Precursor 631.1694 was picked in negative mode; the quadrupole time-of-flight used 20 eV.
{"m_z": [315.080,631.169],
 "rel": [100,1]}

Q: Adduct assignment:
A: [2M-H]-
Q: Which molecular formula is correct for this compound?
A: C16H16N2O3S
